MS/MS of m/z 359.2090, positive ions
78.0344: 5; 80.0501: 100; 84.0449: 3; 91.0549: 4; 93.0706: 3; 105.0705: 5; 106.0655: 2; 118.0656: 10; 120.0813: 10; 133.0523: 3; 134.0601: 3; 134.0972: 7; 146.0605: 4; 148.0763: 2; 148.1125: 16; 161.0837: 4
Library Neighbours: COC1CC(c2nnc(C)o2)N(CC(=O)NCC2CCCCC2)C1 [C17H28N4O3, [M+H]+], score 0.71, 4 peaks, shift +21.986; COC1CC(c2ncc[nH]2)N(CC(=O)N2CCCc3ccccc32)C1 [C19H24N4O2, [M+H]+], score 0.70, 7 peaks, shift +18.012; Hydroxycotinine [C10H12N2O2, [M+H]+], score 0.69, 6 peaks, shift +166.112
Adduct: [M+H]+
Neutral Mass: 358.2005
Candidate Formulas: C19H26N4O3 (+3.4 ppm), C19H26F4N2 (-4.2 ppm), C16H30N4O3S (-6.0 ppm), C13H31FN4O4S (-9.2 ppm); 43 CHNOPSFCl formulas within 10 ppm
Formula: C19H26N4O3
Precursor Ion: C19H27N4O3+
Fragments: 148.1125 C10H14N+, 146.0605 C9H8NO+, 134.0972 C9H12N+, 120.0813 C8H10N+, 118.0656 C8H8N+, 105.0705 C8H9+, 80.0501 C5H6N+, 78.0344 C5H4N+
Smiles: CCN(C(=O)CN1CC(OC)CC1c1nc(C)no1)c1ccccc1C
Instrument: Bruker timsTOF Pro 2
Collision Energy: 60 eV
